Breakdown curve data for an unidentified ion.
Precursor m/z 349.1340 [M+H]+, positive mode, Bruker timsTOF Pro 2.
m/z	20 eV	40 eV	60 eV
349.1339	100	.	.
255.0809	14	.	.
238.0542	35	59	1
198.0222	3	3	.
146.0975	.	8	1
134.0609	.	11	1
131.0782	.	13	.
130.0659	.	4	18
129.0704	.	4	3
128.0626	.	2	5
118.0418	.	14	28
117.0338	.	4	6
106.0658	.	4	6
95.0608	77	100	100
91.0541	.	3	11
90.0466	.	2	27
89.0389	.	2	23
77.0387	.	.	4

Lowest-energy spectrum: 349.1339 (C16H21N4O3S+) on top. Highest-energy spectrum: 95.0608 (C5H7N2+) on top.
- What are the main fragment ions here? 255.0809 C11H15N2O3S+, 238.0542 C11H12NO3S+, 134.0609 C8H8NO+, 130.0659 C9H8N+, 95.0608 C5H7N2+, 91.0541 C7H7+, 90.0466 C7H6+, 89.0389 C7H5+
- Give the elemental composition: C16H20N4O3S
- Tentative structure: Cc1ccc(S(=O)(=O)NC2CC2)cc1C(=O)NC(C)c1ncc[nH]1
